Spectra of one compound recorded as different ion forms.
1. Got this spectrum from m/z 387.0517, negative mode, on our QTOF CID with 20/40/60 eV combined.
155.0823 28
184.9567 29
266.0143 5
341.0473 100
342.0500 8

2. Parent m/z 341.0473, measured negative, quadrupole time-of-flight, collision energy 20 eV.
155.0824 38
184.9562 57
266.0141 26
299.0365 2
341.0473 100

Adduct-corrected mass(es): 342.0535 from 387.0517 as [M+HCOO]-; 342.0546 from 341.0473 as [M-H]-.
Formula	C15H16Cl2N2O3
Fragments	from the [M-H]- precursor, 266.0141 C13H10Cl2NO-, 184.9562 C8H3Cl2O-, 155.0824 C7H11N2O2-
Smiles	O=C1COC2CCN(C(=O)Cc3ccc(Cl)c(Cl)c3)CC2N1
